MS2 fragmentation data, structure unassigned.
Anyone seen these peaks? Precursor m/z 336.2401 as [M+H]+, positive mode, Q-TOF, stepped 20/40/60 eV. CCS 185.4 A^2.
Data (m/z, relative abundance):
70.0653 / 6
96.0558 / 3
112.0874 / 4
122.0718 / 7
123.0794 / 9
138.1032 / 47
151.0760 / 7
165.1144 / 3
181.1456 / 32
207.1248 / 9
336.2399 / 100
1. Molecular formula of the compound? C17H29N5O2
2. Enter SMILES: CC1CC(CNC(=O)N2CCn3c(C(C)C)nnc3C2C)CCO1
